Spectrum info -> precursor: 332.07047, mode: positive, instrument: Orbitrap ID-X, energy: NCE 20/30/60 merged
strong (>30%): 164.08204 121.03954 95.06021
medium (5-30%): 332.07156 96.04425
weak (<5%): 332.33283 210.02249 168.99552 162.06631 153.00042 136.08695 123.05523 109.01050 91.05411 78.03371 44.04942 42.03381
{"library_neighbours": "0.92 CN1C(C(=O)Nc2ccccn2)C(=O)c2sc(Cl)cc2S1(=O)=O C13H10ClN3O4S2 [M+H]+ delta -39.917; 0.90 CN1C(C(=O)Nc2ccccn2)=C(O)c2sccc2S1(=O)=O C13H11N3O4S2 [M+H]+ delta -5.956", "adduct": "[M+H]+", "formula": "C15H13N3O4S", "class": "Benzothiazines", "smiles": "CN1C(C(=O)Nc2ccccn2)=C(O)c2ccccc2S1(=O)=O", "name": "piroxicam"}
